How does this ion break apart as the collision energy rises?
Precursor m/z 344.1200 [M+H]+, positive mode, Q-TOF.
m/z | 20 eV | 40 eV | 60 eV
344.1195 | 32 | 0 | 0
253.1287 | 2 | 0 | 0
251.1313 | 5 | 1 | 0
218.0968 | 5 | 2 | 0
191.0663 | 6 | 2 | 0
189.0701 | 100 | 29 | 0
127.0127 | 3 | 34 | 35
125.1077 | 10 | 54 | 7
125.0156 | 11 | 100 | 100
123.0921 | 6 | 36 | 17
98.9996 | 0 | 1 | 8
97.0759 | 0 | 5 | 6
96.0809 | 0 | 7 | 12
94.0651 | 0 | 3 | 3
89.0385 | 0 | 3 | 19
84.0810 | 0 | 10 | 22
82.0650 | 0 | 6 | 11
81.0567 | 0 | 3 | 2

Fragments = 125.1077 C7H13N2+; 125.0156 C7H6Cl+; 123.0921 C7H11N2+; 96.0809 C6H10N+; 89.0385 C7H5+; 84.0810 C5H10N+; 82.0650 C5H8N+
Formula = C15H22ClN3O2S
Smiles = CN(Cc1ccc(Cl)cc1)S(=O)(=O)N1CCN2CCCC2C1
Name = N-[(4-chlorophenyl)methyl]-N-methyl-octahydropyrrolo[1,2-a]pyrazine-2-sulfonamide
